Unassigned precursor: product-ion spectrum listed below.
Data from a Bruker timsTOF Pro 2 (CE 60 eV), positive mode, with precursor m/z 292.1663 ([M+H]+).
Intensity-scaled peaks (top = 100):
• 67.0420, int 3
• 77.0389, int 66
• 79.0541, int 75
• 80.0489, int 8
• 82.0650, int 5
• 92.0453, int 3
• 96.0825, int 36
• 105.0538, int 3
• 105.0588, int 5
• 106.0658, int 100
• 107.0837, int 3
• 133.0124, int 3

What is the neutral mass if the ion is [M+H]+? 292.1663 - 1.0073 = 291.1590 Da.
Exam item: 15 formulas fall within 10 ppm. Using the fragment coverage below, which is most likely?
C15H21N3O3 +2.5 ppm, 99%
C9H22N7O2P +6.1 ppm, 99%
C8H18FN9O2 +7.8 ppm, 99%
Tie-break: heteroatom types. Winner C15H21N3O3 (+2.5 ppm, RDBE 7); runner-up C9H22N7O2P needs more element kinds.
Peak-by-peak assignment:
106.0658 C7H8N+, loss of C8H14N2O3
105.0588 C7H7N+, loss of C8H15N2O3
96.0825 C6H10N+, loss of C9H12N2O3
82.0650 C5H8N+, loss of C10H14N2O3
80.0489 C5H6N+, loss of C10H16N2O3
79.0541 C6H7+, loss of C9H15N3O3
77.0389 C6H5+, loss of C9H17N3O3
Answer: C15H21N3O3, NC(=O)CC1(O)CCCN(C(=O)c2cc[nH]c2C2CC2)C1
